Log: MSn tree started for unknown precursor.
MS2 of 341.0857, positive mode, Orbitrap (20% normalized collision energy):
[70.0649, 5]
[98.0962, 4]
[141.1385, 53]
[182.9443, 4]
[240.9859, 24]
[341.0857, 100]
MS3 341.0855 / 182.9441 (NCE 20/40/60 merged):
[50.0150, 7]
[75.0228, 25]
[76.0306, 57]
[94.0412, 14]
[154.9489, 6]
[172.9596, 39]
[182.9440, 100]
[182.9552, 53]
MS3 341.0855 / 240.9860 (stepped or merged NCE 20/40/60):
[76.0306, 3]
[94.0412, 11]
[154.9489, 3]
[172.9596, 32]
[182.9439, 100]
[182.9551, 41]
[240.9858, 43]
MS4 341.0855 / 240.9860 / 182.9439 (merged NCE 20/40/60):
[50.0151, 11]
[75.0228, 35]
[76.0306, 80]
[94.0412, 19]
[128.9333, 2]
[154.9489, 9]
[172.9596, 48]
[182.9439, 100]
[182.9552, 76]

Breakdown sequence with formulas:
C15H22BrN2O2+, minus C8H18N2O gives C7H4BrO+
C15H22BrN2O2+, minus C5H12N2 gives C10H10BrO2+, minus C3H6O gives C7H4BrO+
adduct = [M+H]+
formula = C15H21BrN2O2
smiles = C(C)(CN1CCN(C)CC1)OC(=O)c1cccc(Br)c1
